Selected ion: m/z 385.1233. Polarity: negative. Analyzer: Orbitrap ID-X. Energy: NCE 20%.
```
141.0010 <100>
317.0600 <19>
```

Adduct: [M-H]-
Formula: C20H22N2O4S
Fragments: 141.0010 C6H5O2S-
Smiles: CN(C)C(=O)c1cccc(C(=O)NC2CC(S(=O)(=O)c3ccccc3)C2)c1
